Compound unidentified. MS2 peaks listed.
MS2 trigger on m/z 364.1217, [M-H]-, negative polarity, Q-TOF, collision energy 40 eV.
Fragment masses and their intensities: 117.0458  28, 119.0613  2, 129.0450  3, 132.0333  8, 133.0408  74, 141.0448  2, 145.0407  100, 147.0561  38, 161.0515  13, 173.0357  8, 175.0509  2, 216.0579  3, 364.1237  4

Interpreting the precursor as [M-H]- gives M = 364.1217 + 1.0073, i.e. 365.1290 Da.
Taking C19H16FN5O2 from the 84 candidates at 10 ppm (+0.5 ppm error, RDBE 14).
With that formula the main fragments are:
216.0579 C11H7FN3O-, loss of C8H8N2O
173.0357 C9H5N2O2-, loss of C10H10FN3
161.0515 C9H6FN2-, loss of C10H9N3O2
147.0561 C8H7N2O-, loss of C11H8FN3O
145.0407 C8H5N2O-, loss of C11H10FN3O
133.0408 C7H5N2O-, loss of C12H10FN3O
117.0458 C7H5N2-, loss of C12H10FN3O2
Pieces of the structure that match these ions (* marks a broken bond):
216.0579 *C(=O)NCc1ccc(-n2ccnc2)c(F)c1
173.0357 *C(=O)Cn1c(=O)[nH]c2ccccc21
161.0515 *c1ccc(-n2ccnc2)c(F)c1
147.0561 *Cn1c(=O)[nH]c2ccccc21
Annotation: O=C(Cn1c(=O)[nH]c2ccccc21)NCc1ccc(-n2ccnc2)c(F)c1, C19H16FN5O2
